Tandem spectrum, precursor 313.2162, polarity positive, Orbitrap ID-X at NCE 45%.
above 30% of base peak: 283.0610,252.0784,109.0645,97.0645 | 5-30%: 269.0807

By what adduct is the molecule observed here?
[M+H]+
Possible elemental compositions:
C21H28O2 (0.0 ppm), C13H30ClFN4O (-0.9 ppm), C16H28F4O (+4.1 ppm); 10 CHNOPSFCl formulas within 5 ppm
Neutral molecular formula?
C21H28O2
Formula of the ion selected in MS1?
C21H29O2+
